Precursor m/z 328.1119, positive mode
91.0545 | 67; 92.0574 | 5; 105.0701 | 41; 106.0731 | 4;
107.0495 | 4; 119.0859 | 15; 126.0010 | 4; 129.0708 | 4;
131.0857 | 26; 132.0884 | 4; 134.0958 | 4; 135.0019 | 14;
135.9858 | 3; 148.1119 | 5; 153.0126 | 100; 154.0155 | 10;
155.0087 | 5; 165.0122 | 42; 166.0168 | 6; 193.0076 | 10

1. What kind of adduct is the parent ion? [M+H]+
2. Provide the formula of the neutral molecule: C17H17N3O2S
3. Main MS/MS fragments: 165.0122 C7H5N2OS+; 153.0126 C6H5N2OS+; 91.0545 C7H7+
4. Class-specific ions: 91.0545 = benzyl/tropylium
5. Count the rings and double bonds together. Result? 11
6. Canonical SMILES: CC(CNC(=O)Cn1cnc2ccsc2c1=O)c1ccccc1
7. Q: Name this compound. 2-{4-oxo-3H,4H-thieno[3,2-d]pyrimidin-3-yl}-N-(2-phenylpropyl)acetamide
8. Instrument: Bruker timsTOF Pro 2
9. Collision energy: 40 eV
10. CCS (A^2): 174.9
